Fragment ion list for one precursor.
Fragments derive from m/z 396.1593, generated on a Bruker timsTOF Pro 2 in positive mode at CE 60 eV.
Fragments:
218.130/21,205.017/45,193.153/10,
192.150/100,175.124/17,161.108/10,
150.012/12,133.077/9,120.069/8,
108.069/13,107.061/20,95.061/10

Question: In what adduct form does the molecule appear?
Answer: [M+H]+
Question: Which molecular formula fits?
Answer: C21H22ClN5O
Question: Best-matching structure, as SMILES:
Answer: O=C(NCC1CCN(c2ccncc2)CC1)c1cc(-c2ccccc2Cl)[nH]n1
